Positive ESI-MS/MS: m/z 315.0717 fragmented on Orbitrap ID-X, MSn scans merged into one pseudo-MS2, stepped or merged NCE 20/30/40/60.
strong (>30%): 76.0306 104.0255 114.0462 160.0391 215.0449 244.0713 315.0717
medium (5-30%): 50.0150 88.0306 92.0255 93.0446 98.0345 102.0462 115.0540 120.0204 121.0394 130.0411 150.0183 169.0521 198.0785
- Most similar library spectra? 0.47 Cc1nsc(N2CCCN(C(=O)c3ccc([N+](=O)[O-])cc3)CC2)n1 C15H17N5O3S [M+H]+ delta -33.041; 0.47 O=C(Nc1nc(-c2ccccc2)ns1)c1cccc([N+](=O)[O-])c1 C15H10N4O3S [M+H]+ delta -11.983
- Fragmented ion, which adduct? [M+H]+
- Monoisotopic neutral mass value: 314.0651
- Which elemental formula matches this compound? C14H10N4O5
- Which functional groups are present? imide; nitro; urea; benzene ring; furan
- Enter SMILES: O=[N+]([O-])c1ccc(-c2ccc(C=NN3CC(=O)NC3=O)o2)cc1
- Best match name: dantrolene
